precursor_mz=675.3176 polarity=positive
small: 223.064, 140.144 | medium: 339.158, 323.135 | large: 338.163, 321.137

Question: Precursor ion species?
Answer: [2M+H]+
Question: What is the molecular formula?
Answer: C17H24ClN3O2
Question: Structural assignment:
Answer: CC(C)(C)CN1CCCC(Nc2ccc(Cl)c(C(N)=O)c2)C1=O
Question: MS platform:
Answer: Bruker timsTOF Pro 2
Question: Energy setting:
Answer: 40 eV
Question: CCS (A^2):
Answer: 249.8
